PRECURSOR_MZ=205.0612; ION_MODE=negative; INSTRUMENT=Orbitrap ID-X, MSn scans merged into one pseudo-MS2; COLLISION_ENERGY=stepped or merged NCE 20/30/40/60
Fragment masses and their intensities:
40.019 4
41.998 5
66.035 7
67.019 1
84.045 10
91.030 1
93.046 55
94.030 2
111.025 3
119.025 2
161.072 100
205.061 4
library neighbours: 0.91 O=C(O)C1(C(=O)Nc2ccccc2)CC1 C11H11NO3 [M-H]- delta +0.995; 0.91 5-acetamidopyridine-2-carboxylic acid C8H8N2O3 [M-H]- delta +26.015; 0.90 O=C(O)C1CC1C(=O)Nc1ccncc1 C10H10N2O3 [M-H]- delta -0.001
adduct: [M-H]-
formula: C10H10N2O3
fragments: 161.072 C9H9N2O-; 93.046 C5H5N2-; 84.045 C4H6NO-; 66.035 C4H4N-; 41.998 CNO-
diagnostic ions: 41.998 = cyanate
rdbe: 7
smiles: O=C(O)c1ccnc(NC(=O)C2CC2)c1
